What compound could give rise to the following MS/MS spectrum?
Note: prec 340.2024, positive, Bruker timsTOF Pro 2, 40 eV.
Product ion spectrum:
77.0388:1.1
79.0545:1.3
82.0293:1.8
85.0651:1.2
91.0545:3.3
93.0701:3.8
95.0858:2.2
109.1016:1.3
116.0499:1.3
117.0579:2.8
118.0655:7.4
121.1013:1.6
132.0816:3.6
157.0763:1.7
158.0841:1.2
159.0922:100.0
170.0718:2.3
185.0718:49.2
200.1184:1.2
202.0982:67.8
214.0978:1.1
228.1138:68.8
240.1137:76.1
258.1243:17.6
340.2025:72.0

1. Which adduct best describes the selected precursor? [M+H]+
2. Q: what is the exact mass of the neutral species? 339.1947
3. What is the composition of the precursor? C20H26N3O2+
4. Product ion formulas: 240.1137 C14H14N3O+; 228.1138 C13H14N3O+; 159.0922 C10H11N2+
5. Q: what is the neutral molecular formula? C20H25N3O2
6. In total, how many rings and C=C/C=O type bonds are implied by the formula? 10
7. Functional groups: amide, benzene ring, pyrazole
8. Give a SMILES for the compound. Cn1nc(-c2ccccc2)cc1C(=O)NC1CCOC2(CCCC2)C1
